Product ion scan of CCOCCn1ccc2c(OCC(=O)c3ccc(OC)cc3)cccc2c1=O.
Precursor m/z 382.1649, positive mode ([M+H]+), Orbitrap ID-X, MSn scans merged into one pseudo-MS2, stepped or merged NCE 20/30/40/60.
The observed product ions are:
+ ≤ 5 %	89.0385 116.0494 121.0646 130.0650 133.0521 145.0283 188.0705 200.0706
++ 5–30 %	103.0416 115.0416 159.0677 201.0784
+++ > 30 %	187.0627 336.1230 382.1657
